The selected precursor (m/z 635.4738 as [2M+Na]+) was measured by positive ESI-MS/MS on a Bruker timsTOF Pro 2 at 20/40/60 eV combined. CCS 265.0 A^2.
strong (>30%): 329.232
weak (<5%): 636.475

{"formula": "C17H30N4O", "fragments": "329.232 C17H30N4NaO+"}
